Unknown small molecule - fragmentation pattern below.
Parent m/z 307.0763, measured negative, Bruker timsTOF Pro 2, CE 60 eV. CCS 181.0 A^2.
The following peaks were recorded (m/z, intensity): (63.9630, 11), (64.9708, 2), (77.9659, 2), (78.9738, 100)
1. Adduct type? [M-H]-
2. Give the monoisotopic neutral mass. 308.0831
3. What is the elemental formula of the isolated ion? C14H15N2O4S-
4. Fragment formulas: 78.9738 HNO2S-; 63.9630 O2S-
5. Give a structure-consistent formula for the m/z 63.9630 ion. O2S-
6. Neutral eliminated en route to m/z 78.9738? C14H14NO2
7. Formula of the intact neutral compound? C14H16N2O4S
8. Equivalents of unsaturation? 8
9. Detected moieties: amide, sulfonamide, benzene ring, furan
10. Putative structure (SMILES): Cc1occc1C(=O)NCc1ccc(CS(N)(=O)=O)cc1
